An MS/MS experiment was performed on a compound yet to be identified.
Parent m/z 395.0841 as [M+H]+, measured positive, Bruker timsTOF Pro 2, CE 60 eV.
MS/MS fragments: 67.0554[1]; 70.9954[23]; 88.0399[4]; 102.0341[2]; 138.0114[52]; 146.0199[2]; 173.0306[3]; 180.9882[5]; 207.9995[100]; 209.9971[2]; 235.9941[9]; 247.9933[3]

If [M+H]+ is correct, the neutral compound is 395.0841 - 1.0073 = 394.0768 Da.
formula_candidates=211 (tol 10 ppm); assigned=C18H19ClN2O4S; error=+3.6 ppm; rdbe=10
Proposed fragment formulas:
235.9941 C11H7ClNOS+, loss of C7H13NO3
207.9995 C10H7ClNS+, loss of C8H13NO4
88.0399 C3H6NO2+, loss of C15H14ClNO2S
For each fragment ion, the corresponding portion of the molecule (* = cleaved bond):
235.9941 *C(=O)Cc1csc(-c2ccccc2Cl)n1
207.9995 *Cc1csc(-c2ccccc2Cl)n1
Best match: O=C(O)CN(C(=O)Cc1csc(-c2ccccc2Cl)n1)C1CCOCC1 [C18H19ClN2O4S]
